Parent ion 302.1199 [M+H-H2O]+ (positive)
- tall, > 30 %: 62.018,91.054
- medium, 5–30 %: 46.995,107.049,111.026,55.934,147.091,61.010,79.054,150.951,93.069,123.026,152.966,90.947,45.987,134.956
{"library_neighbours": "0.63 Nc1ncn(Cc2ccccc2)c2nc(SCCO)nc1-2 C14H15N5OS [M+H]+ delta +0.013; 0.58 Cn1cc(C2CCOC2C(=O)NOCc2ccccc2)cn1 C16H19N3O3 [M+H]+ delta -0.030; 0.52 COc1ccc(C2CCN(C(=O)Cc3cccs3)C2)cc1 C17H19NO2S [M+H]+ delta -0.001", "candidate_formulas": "C11H22N5O2PS (0.0 ppm), C12H22ClN5OS (-0.5 ppm), C15H23F2NS2 (-2.5 ppm), C17H21NO3S (-3.2 ppm), C9H23ClFN5O2S (-4.1 ppm); 22 CHNOPSFCl formulas within 5 ppm", "formula": "C17H21NO3S", "fragments": "111.026 C6H7S+; 107.049 C7H7O+; 93.069 C7H9+; 91.054 C7H7+; 79.054 C6H7+", "instrument": "Orbitrap ID-X", "collision_energy": "60% (normalized)"}
